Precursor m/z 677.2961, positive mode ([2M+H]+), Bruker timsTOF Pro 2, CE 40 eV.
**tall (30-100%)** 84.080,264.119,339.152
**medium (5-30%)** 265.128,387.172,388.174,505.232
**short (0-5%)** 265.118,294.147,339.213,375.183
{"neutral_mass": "338.1442", "formula": "C17H20F2N2O3", "fragments": "264.119 C15H16F2NO+, 84.080 C5H10N+", "groups": "carboxylic acid; amide; secondary amine; benzene ring; pyrrolidine; aryl fluoride", "smiles": "CC1(NCC(=O)O)CCN(C(=O)C2CC2c2ccc(F)cc2F)C1"}
